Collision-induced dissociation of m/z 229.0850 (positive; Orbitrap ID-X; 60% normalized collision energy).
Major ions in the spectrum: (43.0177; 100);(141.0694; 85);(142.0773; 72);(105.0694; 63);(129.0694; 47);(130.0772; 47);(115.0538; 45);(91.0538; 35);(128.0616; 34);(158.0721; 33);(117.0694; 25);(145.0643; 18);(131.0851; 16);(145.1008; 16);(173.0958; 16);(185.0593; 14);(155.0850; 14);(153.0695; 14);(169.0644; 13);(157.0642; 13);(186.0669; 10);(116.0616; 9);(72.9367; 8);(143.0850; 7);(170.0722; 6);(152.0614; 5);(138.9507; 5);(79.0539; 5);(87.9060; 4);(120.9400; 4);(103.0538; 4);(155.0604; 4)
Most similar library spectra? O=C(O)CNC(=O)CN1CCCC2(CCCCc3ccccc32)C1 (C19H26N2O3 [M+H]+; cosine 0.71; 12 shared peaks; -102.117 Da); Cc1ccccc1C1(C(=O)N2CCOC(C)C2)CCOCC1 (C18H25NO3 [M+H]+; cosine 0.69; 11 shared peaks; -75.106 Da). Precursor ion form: [M+H]+. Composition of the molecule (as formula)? C14H12O3. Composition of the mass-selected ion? C14H13O3+. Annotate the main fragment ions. 185.0593 C12H9O2+; 169.0644 C12H9O+; 157.0642 C11H9O+. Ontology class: Furanocoumarins. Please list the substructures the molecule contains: benzene ring, furan. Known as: trioxsalen. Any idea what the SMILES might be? Cc1cc2cc3c(C)cc(=O)oc3c(C)c2o1. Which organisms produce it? Apium graveolens.
